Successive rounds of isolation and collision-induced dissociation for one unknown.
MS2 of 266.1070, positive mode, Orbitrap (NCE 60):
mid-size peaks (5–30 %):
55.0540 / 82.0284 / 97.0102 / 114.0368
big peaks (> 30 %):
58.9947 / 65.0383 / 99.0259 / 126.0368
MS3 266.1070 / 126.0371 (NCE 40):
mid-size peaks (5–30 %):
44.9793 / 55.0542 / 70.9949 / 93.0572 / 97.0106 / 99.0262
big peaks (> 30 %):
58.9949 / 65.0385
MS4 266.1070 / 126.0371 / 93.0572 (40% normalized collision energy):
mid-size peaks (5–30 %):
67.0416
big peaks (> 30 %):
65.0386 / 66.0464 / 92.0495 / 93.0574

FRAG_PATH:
C11H16N5OS+, minus C5H8N4O gives C6H8NS+, minus HS gives C6H7N+
Which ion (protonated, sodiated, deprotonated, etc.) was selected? [M+H]+. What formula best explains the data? C11H15N5OS. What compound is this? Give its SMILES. CN(Cc1ncc(CC)s1)C(=O)c1cnnn1C.
